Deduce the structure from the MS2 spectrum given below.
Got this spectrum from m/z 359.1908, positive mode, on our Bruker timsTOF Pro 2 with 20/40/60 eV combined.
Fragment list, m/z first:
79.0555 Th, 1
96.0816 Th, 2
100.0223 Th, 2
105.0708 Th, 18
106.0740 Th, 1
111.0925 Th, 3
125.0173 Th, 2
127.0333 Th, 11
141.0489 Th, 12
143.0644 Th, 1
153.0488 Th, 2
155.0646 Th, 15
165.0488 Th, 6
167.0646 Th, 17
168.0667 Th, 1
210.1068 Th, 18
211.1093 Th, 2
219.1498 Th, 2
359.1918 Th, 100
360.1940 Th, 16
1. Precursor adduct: [M+H]+
2. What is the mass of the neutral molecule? 358.1827
3. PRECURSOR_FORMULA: C19H27N4OS+
4. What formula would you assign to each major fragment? 210.1068 C10H16N3S+, 167.0646 C8H11N2S+, 155.0646 C7H11N2S+, 141.0489 C6H9N2S+, 105.0708 C8H9+
5. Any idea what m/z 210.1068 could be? C10H16N3S+
6. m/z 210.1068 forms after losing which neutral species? C9H11NO
7. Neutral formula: C19H26N4OS
8. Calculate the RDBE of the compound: 9
9. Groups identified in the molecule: amide, tertiary amine, aniline nitrogen, benzene ring, thiazole
10. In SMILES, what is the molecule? Cc1ccc(CNC(=O)CN2CCCN(c3nc(C)cs3)CC2)cc1
